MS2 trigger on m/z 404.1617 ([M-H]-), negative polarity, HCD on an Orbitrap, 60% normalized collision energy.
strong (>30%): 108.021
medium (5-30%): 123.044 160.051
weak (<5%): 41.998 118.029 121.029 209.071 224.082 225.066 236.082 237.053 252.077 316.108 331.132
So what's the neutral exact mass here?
405.1689
Formulas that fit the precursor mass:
C23H23N3O4 (+0.3 ppm), C14H32ClN3O6S (-2.6 ppm), C20H30ClF2NOS (-3.7 ppm), C16H25F6N3S (+4.0 ppm), C14H22F3N9S (+4.6 ppm); 60 CHNOPSFCl formulas within 5 ppm
From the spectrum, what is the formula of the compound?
C23H23N3O4
So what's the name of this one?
N-[3-cyano-1-(4-methoxyphenyl)-4,5-dimethyl-1H-pyrrol-2-yl]-2-(4-methoxyphenoxy)acetamide
Deduced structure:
COc1ccc(OCC(=O)Nc2c(C#N)c(C)c(C)n2-c2ccc(OC)cc2)cc1
